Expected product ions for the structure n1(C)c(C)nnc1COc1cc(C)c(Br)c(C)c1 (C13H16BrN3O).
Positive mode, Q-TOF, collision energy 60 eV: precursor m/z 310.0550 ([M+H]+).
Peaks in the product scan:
Major [over 30%]: 111.0801
Moderate [5 to 30%]: 96.0573, 110.0719
Minor [up to 5%]: 98.0719
CCS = 168.9
